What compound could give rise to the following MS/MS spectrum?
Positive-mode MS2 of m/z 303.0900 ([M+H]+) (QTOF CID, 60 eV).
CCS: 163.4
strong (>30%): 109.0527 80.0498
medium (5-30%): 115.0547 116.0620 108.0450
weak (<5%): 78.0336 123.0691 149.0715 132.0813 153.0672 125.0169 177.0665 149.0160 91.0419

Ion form [M+H]+; neutral M computed as 303.0900 - 1.0073 = 302.0827.
Formula: C16H15ClN2O2, +1.7 ppm, RDBE 10 (one of 55 candidates at 10 ppm).
Main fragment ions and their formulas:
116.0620 C9H8+, loss of C7H8ClN2O2
115.0547 C9H7+, loss of C7H9ClN2O2
108.0450 C6H6NO+, loss of C10H10ClNO
80.0498 C5H6N+, loss of C11H10ClNO2
78.0336 C5H4N+, loss of C11H12ClNO2
Substructures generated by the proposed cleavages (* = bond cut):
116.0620 *c1cccc(C2CC2*)c1
115.0547 *c1cccc(C2CC2*)c1
108.0450 *c1ccn(C)c(=O)c1
Best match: Cn1ccc(C(=O)NC2CC2c2cccc(Cl)c2)cc1=O [C16H15ClN2O2]
Some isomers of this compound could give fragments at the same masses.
